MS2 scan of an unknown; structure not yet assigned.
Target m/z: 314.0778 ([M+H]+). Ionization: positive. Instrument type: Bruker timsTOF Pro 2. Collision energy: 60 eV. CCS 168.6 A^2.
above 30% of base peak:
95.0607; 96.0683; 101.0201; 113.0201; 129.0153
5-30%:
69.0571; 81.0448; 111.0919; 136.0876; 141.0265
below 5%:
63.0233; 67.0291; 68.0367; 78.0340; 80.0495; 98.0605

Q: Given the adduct [M+H]+, what is the neutral mass? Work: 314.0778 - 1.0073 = 313.0705 Da.
10 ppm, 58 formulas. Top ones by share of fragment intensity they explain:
C12H12FN3O6 -1.6 ppm, 100%
C13H13F2N3O2S +2.8 ppm, 100%
C10H12ClF4N5 -3.9 ppm, 100%
C10H12ClN7O3 +4.8 ppm, 100%
Fragment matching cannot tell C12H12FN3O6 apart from C13H13F2N3O2S; the correct formula is C13H13F2N3O2S (+2.8 ppm, RDBE 8).
Explained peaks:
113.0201 C6H3F2+, loss of C7H11N3O2S
95.0607 C5H7N2+, loss of C8H7F2NO2S
78.0340 C5H4N+, loss of C8H10F2N2O2S
The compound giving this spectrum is N-(6-ethyl-2-methylpyrimidin-4-yl)-2,4-difluorobenzene-1-sulfonamide, C13H13F2N3O2S, SMILES CCc1cc(NS(=O)(=O)c2ccc(F)cc2F)nc(C)n1.
